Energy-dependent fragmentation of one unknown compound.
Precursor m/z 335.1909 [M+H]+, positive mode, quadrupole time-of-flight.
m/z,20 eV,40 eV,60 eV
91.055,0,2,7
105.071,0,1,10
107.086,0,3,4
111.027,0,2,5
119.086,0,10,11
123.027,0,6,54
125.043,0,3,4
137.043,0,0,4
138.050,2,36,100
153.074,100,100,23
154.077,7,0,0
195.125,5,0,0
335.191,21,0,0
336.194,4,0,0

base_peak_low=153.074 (C9H13S+); base_peak_high=138.050 (C8H10S+)
1. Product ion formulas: 153.074 C9H13S+; 138.050 C8H10S+; 123.027 C7H7S+
2. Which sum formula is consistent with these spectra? C17H26N4OS
3. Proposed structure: C(C)n1cnnc1C1CN(Cc2ccc(C(C)(C)C)s2)CCO1
